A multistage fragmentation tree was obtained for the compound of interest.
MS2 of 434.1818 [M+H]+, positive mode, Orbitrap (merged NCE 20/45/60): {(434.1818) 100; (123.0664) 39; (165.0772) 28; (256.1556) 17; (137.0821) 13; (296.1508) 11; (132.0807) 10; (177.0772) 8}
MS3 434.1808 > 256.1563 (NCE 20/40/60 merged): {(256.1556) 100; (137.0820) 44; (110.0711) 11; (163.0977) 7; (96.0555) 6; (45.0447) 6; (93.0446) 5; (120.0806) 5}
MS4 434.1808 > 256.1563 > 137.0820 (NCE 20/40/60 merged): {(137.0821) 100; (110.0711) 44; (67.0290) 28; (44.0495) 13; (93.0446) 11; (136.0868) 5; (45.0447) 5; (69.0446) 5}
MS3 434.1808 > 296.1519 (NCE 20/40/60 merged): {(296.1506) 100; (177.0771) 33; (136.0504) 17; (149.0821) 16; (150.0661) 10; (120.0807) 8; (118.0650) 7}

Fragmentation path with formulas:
C23H24N5O4+ -(C9H6O4)-> C14H18N5+ -(C8H9N)-> C6H9N4+
C23H24N5O4+ -(C7H6O3)-> C16H18N5O+
Anyone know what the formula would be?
C23H23N5O4
Canonical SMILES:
O=C(COc1ccc2c(c1)OCO2)Nc1cc(N2CCN(c3ccccc3)CC2)ncn1
